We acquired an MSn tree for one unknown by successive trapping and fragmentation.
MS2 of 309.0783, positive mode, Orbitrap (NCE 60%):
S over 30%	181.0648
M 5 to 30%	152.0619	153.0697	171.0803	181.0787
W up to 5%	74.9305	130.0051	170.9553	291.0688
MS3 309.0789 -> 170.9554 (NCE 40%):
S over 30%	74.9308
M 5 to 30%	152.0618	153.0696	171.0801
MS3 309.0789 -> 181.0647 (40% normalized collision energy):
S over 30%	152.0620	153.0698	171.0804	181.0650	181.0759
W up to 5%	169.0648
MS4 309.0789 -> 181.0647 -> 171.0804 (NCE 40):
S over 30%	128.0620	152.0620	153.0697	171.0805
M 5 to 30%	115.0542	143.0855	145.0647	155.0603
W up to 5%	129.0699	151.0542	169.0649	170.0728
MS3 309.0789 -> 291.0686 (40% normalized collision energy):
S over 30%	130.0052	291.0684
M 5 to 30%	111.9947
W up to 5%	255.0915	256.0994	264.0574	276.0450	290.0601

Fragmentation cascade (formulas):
C18H14ClN2O+ -(C5H5ClN2)-> C13H9O+
C18H14ClN2O+ -(H2O)-> C18H12ClN2+
Q: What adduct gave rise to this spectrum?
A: [M+H]+
Q: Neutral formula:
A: C18H13ClN2O
Q: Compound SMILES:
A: O=C(Nc1ccc(Cl)cn1)c1ccc2c3c(cccc13)CC2
